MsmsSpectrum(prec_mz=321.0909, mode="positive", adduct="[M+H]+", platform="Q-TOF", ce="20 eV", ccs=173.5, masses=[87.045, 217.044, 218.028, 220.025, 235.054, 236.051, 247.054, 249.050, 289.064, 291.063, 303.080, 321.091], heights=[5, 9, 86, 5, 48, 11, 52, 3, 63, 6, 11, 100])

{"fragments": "303.080 C15H15N2O3S+; 289.064 C14H13N2O3S+; 247.054 C12H11N2O2S+; 235.054 C11H11N2O2S+; 218.028 C11H8NO2S+", "neutral_losses": "H2O (water) to 303.080, CH4O (methanol) to 289.064, C3H6O2 (C3H6O2 (methyl acetate or propionic acid)) to 247.054", "formula": "C15H16N2O4S", "groups": "ester; amide; methoxy; benzene ring; thiazole", "smiles": "COC(=O)CCNC(=O)c1csc(-c2ccccc2OC)n1"}
